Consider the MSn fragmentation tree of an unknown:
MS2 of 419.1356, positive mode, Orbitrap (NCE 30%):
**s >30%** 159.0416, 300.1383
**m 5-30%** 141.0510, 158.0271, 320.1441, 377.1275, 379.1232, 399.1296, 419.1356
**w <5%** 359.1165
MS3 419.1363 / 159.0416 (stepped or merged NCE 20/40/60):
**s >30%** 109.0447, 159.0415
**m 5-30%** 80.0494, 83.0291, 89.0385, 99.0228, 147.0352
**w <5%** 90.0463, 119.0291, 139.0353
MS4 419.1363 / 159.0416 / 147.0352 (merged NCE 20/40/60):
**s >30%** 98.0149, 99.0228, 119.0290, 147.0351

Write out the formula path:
C17H22F3N4O3S+, minus C9H16N4O3S gives C8H6F3+
What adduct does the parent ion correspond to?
[M+H]+
Deduce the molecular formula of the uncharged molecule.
C17H21F3N4O3S
Enter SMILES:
S(C)(=O)(=O)N1CCC(c2nn(Cc3cccc(C(F)(F)F)c3)c(=O)n2C)CC1
